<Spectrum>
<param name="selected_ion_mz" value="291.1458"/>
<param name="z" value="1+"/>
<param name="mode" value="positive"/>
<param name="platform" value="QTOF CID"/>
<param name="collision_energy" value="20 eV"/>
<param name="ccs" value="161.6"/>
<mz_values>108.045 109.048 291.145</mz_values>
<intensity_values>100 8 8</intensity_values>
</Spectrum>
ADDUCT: [M+H]+
FORMULA: C14H18N4O3
FRAGMENTS: 108.045 C6H6NO+
SMILES: N(C(=O)c1c[nH]cc1C)C1COCC1Oc1cnn(C)c1
